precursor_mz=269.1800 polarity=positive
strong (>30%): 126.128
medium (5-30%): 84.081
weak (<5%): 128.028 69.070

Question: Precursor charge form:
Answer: [M+H]+
Question: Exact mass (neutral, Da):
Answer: 268.1722
Question: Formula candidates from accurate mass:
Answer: C13H24N4S (+2.1 ppm), C10H25FN4OS (-2.2 ppm), C11H26FN2O2P (+4.2 ppm), C9H24N4O5 (-7.3 ppm), C15H22F2N2 (-8.9 ppm); 8 CHNOPSFCl formulas within 10 ppm
Question: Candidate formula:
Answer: C13H24N4S
Question: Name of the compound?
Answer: 4-methyl-1-(2-{[4-(propan-2-yl)-4H-1,2,4-triazol-3-yl]sulfanyl}ethyl)piperidine
Question: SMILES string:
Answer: CC1CCN(CCSc2nncn2C(C)C)CC1
Question: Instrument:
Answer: Bruker timsTOF Pro 2
Question: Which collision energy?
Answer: 40 eV
Question: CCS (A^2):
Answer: 160.8
